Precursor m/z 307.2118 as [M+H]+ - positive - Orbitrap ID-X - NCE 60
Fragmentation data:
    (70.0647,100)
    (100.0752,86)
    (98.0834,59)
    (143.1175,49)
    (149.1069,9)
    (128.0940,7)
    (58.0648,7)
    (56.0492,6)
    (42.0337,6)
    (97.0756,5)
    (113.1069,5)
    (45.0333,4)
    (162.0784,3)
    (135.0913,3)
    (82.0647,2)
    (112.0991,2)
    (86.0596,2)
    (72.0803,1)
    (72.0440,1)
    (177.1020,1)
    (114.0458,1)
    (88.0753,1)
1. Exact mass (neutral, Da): 306.2056
2. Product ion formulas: 149.1069 C9H13N2+, 143.1175 C7H15N2O+, 100.0752 C5H10NO+, 98.0834 C5H10N2+, 70.0647 C4H8N+
3. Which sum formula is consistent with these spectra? C16H26N4O2
4. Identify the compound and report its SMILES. C1CN(CCO)CCN1CC(=O)Nc1ccc(N(C)C)cc1
